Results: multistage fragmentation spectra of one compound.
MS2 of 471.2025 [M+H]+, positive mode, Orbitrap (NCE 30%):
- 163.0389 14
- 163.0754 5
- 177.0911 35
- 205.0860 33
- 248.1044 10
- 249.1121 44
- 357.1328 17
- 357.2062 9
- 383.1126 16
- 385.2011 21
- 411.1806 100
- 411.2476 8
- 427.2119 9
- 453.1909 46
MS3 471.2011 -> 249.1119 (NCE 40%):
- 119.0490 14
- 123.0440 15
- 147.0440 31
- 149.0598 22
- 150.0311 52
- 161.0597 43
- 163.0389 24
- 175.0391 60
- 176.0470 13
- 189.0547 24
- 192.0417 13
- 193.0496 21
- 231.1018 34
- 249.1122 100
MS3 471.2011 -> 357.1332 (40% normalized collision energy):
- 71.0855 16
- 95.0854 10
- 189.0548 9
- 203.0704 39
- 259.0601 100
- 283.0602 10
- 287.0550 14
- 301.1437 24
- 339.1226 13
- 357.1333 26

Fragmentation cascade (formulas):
C26H31O8+ -(C12H14O4)-> C14H17O4+
C26H31O8+ -(C6H10O2)-> C20H21O6+
Neutral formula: C26H30O8. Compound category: Phenylpropanoids and polyketides / Depsides and depsidones. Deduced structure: c1c(O)cc(CC(=O)CCCCC)c2c1Oc1c(cc(O)c(C(=O)O)c1CCCCC)OC2=O. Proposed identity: Physodic acid.
